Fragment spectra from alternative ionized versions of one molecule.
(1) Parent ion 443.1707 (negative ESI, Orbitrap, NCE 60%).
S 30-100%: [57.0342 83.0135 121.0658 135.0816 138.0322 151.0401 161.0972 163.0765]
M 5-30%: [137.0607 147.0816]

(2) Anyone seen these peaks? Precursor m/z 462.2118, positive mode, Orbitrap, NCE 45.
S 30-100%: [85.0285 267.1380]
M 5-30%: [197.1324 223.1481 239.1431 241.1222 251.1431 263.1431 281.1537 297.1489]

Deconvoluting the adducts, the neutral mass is 444.1780 from 443.1707 as [M-H]-, 444.1780 from 462.2118 as [M+NH4]+.
- Based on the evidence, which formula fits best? C24H28O8
- Assign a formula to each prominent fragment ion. from the [M-H]- precursor, 163.0765 C10H11O2-, 161.0972 C11H13O-, 151.0401 C8H7O3-, 138.0322 C7H6O3-, 135.0816 C9H11O-
- Which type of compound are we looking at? Furopyrans
- Give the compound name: Purpurogenolide E
- Structure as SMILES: CC1OC2OC(=O)C3(C)CC4=C(CO)C5=C(CC(=O)C4(C)C(C1=O)C23)C(C)(C)OC(=O)C5
